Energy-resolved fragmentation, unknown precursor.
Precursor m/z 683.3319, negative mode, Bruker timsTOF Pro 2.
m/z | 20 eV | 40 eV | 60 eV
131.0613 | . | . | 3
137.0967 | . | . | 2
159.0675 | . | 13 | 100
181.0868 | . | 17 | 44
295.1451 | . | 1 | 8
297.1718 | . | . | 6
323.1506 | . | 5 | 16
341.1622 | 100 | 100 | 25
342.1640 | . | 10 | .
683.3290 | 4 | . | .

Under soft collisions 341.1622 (C18H21N4O3-) leads; under hard collisions 159.0675 (C8H7N4-) leads.
{"adduct": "[2M-H]-", "formula": "C18H22N4O3", "name": "1-({[3-(1H-1,2,3-triazol-1-yl)phenyl]carbamoyl}methyl)cycloheptane-1-carboxylic acid", "smiles": "c1ccc(-n2ccnn2)cc1NC(=O)CC1(C(=O)O)CCCCCC1"}
